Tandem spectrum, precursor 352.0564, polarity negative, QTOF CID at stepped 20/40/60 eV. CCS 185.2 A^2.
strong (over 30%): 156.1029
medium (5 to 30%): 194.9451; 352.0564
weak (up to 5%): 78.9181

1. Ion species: [M-H]-
2. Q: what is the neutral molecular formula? C16H20BrNO3
3. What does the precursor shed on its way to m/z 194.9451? C8H15NO2
4. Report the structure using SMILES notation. O=C(O)CCC1CCCN(C(=O)Cc2ccc(Br)cc2)C1
